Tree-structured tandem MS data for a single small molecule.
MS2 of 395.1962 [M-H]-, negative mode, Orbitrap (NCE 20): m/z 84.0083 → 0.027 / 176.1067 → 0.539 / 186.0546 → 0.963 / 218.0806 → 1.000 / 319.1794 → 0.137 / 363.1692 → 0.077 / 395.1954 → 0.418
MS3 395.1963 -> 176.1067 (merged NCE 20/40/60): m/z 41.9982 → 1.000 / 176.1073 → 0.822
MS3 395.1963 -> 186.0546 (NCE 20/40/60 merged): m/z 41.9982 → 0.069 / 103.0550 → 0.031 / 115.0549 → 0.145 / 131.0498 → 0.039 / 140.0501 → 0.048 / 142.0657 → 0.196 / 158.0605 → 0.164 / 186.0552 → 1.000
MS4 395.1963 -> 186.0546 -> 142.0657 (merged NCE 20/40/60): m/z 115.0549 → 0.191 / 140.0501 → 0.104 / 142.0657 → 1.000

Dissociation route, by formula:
C23H27N2O4- -(C12H13NO3)-> C11H14NO-
C23H27N2O4- -(C12H19NO2)-> C11H8NO2- -(CO2)-> C10H8N-
formula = C23H28N2O4
smiles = COC(=O)CNC(=O)C(Cc1ccccc1)NC(=O)c1ccc(C(C)(C)C)cc1
